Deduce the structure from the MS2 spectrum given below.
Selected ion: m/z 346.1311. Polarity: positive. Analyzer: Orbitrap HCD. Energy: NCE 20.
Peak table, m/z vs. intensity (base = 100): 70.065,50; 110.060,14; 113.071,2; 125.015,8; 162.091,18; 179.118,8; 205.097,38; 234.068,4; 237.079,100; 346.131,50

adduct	[M+H]+
formula	C18H20ClN3O2
smiles	c1(Cl)ccc(CNC(=O)N2CCC(Oc3ccc(C)cn3)C2)cc1
